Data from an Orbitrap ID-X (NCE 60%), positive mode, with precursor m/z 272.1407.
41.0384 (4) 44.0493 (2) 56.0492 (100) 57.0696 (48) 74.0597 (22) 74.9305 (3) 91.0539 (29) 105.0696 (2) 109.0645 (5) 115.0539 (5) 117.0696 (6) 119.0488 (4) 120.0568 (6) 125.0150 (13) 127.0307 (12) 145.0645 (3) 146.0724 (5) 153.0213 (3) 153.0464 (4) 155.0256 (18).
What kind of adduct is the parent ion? [M+H]+. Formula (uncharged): C14H22ClNO2. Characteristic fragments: 125.0150 = chlorobenzyl; 57.0696 = butyl cation. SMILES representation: CC(C)(C)NCC(O)COc1cc(C)ccc1Cl. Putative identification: Bupranolol.
